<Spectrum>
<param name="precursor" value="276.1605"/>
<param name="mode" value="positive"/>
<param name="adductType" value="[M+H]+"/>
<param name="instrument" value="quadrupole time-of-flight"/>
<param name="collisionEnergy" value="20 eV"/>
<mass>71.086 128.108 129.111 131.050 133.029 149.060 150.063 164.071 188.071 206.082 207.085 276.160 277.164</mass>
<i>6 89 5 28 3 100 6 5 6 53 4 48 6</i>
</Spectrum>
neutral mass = 275.1521
formula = C16H21NO3
precursor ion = C16H22NO3+
fragments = 206.082 C11H12NO3+, 188.071 C11H10NO2+, 164.071 C9H10NO2+, 149.060 C9H9O2+, 133.029 C8H5O2+, 131.050 C9H7O+, 128.108 C7H14NO+, 71.086 C5H11+
smiles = C(C)C(CC)N(C)C(=O)CC1OC(=O)c2ccccc21
name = N-methyl-2-(3-oxo-1,3-dihydro-2-benzofuran-1-yl)-N-(pentan-3-yl)acetamide
